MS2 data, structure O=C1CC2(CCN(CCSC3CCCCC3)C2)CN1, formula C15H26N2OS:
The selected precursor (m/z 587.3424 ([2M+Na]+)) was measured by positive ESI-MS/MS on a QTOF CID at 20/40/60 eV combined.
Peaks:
305.166 100
245.166 9
100.076 7
100.112 5
CCS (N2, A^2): 247.9
